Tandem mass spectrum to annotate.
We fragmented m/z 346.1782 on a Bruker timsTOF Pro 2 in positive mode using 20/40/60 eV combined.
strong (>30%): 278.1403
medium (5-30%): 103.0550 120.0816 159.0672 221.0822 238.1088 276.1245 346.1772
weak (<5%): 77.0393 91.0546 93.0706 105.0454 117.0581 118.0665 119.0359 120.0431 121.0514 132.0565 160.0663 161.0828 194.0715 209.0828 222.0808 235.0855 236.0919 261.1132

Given [M+H]+, one obtains M = 346.1782 - 1.0073 = 345.1709 Da.
Within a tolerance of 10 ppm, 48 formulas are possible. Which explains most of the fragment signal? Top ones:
C16H28FN3S2 +0.2 ppm, 84%
C19H19N7 +2.1 ppm, 99%
C11H23N9O2S +4.0 ppm, 96%
C18H23N3O4 +6.0 ppm, 94%
C16H25F2N3OS +6.6 ppm, 94%
Tie-break: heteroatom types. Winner C19H19N7 (+2.1 ppm, RDBE 14); runner-up C11H23N9O2S needs more element kinds.
Annotated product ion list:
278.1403 C16H16N5+, loss of C3H4N2
276.1245 C16H14N5+, loss of C3H6N2
238.1088 C13H12N5+, loss of C6H8N2
236.0919 C13H10N5+, loss of C6H10N2
235.0855 C13H9N5+, loss of C6H11N2
221.0822 C13H9N4+, loss of C6H11N3
159.0672 C8H7N4+, loss of C11H13N3
120.0816 C8H10N+, loss of C11H10N6
103.0550 C8H7+, loss of C11H13N7
All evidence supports C19H19N7 with the connectivity c1ccc(Cn2ccnc2)c(CNc2ncnc3c2ncn3C2CC2)c1.
